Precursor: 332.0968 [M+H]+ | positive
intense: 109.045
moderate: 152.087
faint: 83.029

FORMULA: C17H15ClFN3O
DIAGNOSTIC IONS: 109.045 = fluorobenzyl
RDBE: 11
SMILES: CN(Cc1ccc(F)cc1)Cc1nnc(-c2ccc(Cl)cc2)o1
INSTRUMENT: Bruker timsTOF Pro 2
COLLISION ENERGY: 40 eV
CCS: 182.6
